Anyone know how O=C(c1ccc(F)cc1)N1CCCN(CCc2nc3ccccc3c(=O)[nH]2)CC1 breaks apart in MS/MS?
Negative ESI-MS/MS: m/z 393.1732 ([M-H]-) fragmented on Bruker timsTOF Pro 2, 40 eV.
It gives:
95.030 8 C6H4F-
138.036 29 C7H5FNO-
158.048 7 C9H6N2O-
159.057 11 C9H7N2O-
164.051 6
171.056 100 C10H7N2O-
221.110 13 C12H14FN2O-
393.172 67 C22H22FN4O2-
